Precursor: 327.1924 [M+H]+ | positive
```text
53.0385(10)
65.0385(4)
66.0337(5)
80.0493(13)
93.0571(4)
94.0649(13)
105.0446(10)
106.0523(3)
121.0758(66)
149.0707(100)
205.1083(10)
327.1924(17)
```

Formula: C17H22N6O. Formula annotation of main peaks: 149.0707 C8H9N2O+, 121.0758 C7H9N2+, 94.0649 C6H8N+. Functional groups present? amide, piperidine, pyrazole, pyrimidine. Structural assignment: Cn1ncc(C(=O)N2CCCC(c3ccnc(N)n3)C2)c1C1CC1. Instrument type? Orbitrap ID-X, MSn scans merged into one pseudo-MS2. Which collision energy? NCE 20/30/40/60 merged.
